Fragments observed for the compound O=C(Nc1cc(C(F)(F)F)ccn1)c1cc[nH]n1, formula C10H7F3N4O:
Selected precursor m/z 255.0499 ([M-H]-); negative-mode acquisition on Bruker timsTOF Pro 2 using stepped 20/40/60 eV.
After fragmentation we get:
67.0295/3
92.0247/4
92.9952/3
114.0159/3
134.0220/18
141.0268/4
161.0335/91
185.0332/19
187.0122/2
255.0506/100
Collision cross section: 147.9
